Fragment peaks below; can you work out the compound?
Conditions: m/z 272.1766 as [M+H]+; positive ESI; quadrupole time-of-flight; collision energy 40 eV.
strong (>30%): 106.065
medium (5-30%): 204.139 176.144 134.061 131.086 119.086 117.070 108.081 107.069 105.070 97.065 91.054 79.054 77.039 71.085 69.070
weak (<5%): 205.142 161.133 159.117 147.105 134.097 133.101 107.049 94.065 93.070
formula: C16H21N3O
smiles: CCC(CC)C(=O)Nc1cccc(Cn2cccn2)c1
